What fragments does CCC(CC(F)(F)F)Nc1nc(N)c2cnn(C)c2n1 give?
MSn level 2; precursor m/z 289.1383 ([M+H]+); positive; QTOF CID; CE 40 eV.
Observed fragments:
High: 148.0622 165.0888
Mid: 123.0669 164.0812
Low: 85.0453 119.0356 121.0514
Collision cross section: 161.2
